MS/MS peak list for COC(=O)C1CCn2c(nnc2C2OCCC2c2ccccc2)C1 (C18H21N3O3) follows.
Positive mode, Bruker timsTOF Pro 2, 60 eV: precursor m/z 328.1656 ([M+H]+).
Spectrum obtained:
ABUNDANT (30-100%): 91.0546 / 122.0716 | LESS ABUNDANT (5-30%): 77.0392 / 78.0348 / 95.0608 / 105.0340 / 115.0547 / 117.0705 / 128.0623 / 129.0697 / 134.0717 / 136.0874 / 182.0929 | LOW ABUNDANCE (0-5%): 119.0502 / 120.0557 / 127.0547 / 150.0663 / 162.1029 / 238.1342
